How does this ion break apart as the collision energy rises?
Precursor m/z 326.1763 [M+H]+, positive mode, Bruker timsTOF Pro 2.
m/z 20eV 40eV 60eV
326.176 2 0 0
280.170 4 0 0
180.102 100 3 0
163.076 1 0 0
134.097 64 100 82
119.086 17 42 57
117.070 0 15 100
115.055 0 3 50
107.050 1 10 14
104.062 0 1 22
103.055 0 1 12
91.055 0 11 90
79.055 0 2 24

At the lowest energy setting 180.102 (C10H14NO2+) is the base peak; at the highest, 117.070 (C9H9+) is.
Peak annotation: 180.102 C10H14NO2+; 134.097 C9H12N+; 119.086 C9H11+; 117.070 C9H9+; 115.055 C9H7+; 104.062 C8H8+; 103.055 C8H7+; 91.055 C7H7+
Elemental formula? C20H23NO3
What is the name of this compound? 2-[2-(4-ethylphenyl)acetamido]-2-methyl-3-phenylpropanoic acid
Structure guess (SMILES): CCc1ccc(CC(=O)NC(C)(Cc2ccccc2)C(=O)O)cc1
